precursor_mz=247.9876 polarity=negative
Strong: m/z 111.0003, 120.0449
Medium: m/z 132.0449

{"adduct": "[M+Cl]-", "neutral_mass": "213.0193", "formula": "C9H8ClNO3", "fragments": "132.0449 C8H6NO-, 120.0449 C7H6NO-, 111.0003 C6H4Cl-", "smiles": "O=C(O)CNC(=O)c1ccc(Cl)cc1", "instrument": "Orbitrap ID-X", "collision_energy": "60% (normalized)"}
